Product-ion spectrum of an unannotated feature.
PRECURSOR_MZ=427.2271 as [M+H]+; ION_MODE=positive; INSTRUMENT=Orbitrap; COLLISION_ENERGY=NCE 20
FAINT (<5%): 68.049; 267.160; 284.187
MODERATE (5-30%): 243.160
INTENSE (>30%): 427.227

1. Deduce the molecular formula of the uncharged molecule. C22H30N6OS
2. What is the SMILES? Cc1cc(N2CCN(C3CNC(C(=O)N4CCSC4)C3)CC2)n(-c2ccccc2)n1
3. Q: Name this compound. Teneligliptin
